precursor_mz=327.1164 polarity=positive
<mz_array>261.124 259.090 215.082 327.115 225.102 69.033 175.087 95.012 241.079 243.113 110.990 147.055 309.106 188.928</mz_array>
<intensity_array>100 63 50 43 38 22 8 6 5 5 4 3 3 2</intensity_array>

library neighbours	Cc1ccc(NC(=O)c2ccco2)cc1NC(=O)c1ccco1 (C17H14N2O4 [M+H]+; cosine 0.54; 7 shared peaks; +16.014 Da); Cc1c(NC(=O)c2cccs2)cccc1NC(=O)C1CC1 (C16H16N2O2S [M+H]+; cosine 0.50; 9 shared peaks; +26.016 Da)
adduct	[M+H]+
candidate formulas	C18H18N2O2S (+0.7 ppm), C13H21F3N2S2 (-2.2 ppm), C12H24Cl2N4S (-2.3 ppm), C13H13F3N6O (-3.6 ppm), C15H16F6O (-4.3 ppm); 33 CHNOPSFCl formulas within 5 ppm
formula	C18H18N2O2S
fragments	259.090 C14H15N2OS+; 225.102 C14H13N2O+; 215.082 C12H11N2O2+; 175.087 C10H11N2O+; 69.033 C4H5O+
smiles	O=C(Nc1ccc2c(c1)N(C(=O)c1cccs1)CCC2)C1CC1
instrument	Orbitrap ID-X
collision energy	NCE 20%
